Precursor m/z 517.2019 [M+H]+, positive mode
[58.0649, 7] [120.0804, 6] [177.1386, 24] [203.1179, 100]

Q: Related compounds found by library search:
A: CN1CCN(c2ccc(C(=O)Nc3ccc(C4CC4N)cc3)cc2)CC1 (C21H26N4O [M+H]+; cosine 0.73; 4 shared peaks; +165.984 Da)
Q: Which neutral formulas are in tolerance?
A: C27H28N6O3S (+0.5 ppm), C24H38Cl2F3O2P (+1.5 ppm), C25H35Cl2FN2O4 (-2.3 ppm), C17H35ClFN8O3PS (-3.2 ppm), C25H25FN10S (-4.3 ppm); 205 CHNOPSFCl formulas within 5 ppm
Q: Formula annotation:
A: C27H28N6O3S
Q: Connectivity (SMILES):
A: C1CN(c2ccc(C(=O)Nc3cc(-c4cccc(NS(=O)(=O)c5ccccc5)c4)[nH]n3)cc2)CCN1C
Q: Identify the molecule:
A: bpr1j-097
Q: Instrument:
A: Orbitrap ID-X
Q: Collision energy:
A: NCE 45%
